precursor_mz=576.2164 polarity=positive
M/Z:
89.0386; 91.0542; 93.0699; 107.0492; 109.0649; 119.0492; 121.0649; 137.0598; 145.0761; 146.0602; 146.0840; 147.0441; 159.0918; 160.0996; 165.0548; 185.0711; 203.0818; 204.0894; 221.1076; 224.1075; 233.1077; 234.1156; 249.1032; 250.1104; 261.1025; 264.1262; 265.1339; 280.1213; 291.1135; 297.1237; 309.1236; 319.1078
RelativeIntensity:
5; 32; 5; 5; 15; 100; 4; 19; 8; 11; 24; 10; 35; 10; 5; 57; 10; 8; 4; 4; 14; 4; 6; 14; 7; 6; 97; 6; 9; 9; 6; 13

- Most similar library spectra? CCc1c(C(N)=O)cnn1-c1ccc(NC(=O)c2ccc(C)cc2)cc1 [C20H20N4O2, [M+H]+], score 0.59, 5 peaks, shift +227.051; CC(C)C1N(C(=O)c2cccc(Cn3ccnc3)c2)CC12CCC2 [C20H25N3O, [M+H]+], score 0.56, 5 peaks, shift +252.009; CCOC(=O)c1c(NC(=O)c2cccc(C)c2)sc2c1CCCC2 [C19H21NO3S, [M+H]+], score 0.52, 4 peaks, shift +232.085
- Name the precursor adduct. [M+H]+
- Which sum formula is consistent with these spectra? C31H33N3O6S
- What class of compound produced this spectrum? Benzene and substituted derivatives / Benzenesulfonamides
- Assigned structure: COc1cc(C(=O)NS(=O)(=O)c2ccccc2C)ccc1Cc1cn(C)c2ccc(NC(=O)OC3CCCC3)cc12
- Which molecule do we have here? zafirlukast
- Instrument: Orbitrap ID-X
- Collision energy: NCE 60%
